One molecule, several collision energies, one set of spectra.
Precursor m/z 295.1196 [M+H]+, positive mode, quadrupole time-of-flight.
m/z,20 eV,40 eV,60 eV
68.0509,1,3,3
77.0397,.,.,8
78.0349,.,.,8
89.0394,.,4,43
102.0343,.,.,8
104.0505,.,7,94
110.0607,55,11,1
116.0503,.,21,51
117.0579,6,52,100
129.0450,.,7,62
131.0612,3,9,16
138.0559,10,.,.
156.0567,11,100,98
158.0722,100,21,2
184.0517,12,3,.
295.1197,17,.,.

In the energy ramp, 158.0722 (C9H8N3+) starts as the base peak and 117.0579 (C8H7N+) ends as it.
{"fragments": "184.0517 C10H6N3O+; 158.0722 C9H8N3+; 156.0567 C9H6N3+; 117.0579 C8H7N+; 116.0503 C8H6N+; 110.0607 C6H8NO+", "formula": "C16H14N4O2", "smiles": "Cc1noc(C)c1Cc1nc(-c2ccc3cc[nH]c3c2)no1"}
